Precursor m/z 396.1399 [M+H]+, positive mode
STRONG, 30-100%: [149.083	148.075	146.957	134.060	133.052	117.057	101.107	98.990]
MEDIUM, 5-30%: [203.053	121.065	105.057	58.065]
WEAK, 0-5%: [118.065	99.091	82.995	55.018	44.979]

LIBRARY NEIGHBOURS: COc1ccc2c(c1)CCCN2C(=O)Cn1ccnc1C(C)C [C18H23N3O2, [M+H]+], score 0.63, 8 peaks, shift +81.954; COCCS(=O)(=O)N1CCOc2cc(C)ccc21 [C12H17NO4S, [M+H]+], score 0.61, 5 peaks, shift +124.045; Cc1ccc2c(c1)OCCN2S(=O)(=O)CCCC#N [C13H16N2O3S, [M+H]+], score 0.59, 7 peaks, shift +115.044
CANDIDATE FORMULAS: C13H25F4N3O2S2 (+0.5 ppm), C11H28ClFN5O3PS (+0.8 ppm), C11H22FN9O2S2 (+1.1 ppm), C18H25N3O3S2 (-2.8 ppm), C11H27Cl2N5O6 (-3.1 ppm); 70 CHNOPSFCl formulas within 5 ppm
FORMULA: C18H25N3O3S2
PRECURSOR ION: C18H26N3O3S2+
FRAGMENTS: 149.083 C9H11NO+, 148.075 C9H10NO+, 146.957 C4H3O2S2+, 134.060 C8H8NO+, 133.052 C8H7NO+, 121.065 C8H9O+, 117.057 C8H7N+, 101.107 C5H13N2+
GROUPS: methoxy, tertiary amine, sulfonamide, benzene ring, piperazine, thiophene
SMILES: COc1ccc(C(CNS(=O)(=O)c2cccs2)N2CCN(C)CC2)cc1
INSTRUMENT: Orbitrap ID-X
COLLISION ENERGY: 60% (normalized)
